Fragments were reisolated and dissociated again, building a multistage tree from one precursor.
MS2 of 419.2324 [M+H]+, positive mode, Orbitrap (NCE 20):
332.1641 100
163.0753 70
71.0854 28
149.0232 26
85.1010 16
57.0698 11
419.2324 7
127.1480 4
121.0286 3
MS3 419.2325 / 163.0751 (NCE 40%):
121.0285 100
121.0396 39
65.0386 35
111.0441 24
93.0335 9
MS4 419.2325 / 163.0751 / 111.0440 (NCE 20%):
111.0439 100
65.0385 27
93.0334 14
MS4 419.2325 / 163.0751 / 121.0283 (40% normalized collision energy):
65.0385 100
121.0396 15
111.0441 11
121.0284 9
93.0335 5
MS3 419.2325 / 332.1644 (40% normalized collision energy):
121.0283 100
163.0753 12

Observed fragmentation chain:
C26H31N2O3+, minus C16H20N2O gives C10H11O2+, minus C4H4 gives C6H7O2+
C26H31N2O3+, minus C16H20N2O gives C10H11O2+, minus C3H6 gives C7H5O2+
C26H31N2O3+, minus C4H9NO gives C22H22NO2+
{"formula": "C26H30N2O3", "smiles": "CC(C)Oc1ccc(C(=O)NCC(c2cccc3ccccc23)N2CCOCC2)cc1"}
